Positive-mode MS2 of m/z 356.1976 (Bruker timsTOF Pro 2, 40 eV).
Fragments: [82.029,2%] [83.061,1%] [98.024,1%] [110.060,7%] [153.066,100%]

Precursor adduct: [M+H]+. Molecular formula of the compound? C20H25N3O3. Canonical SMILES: Cc1cc(CCNC(=O)N2CC3(CCOCC3)C2c2ccccc2)on1.
